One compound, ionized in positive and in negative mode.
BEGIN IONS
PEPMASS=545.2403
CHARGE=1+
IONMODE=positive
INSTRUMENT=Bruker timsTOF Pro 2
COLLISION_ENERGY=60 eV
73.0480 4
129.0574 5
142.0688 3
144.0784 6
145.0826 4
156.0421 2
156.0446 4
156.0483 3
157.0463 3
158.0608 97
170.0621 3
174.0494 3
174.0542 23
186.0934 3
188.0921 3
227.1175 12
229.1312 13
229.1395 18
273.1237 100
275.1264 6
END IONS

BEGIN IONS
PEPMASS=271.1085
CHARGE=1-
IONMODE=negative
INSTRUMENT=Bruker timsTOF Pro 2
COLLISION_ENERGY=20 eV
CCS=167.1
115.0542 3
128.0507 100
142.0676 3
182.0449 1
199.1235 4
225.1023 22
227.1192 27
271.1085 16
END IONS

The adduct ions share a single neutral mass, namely 272.1165 from 545.2403 as [2M+H]+, 272.1158 from 271.1085 as [M-H]-.
Neutral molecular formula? C15H16N2O3. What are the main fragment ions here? from the [2M+H]+ precursor, 273.1237 C15H17N2O3+; 227.1175 C14H15N2O+; 158.0608 C10H8NO+; 156.0446 C10H6NO+; 129.0574 C9H7N+. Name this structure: 2-[1-(isoquinolin-8-yl)-N-propylformamido]acetic acid. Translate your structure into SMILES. CCCN(CC(=O)O)C(=O)c1cccc2ccncc12.
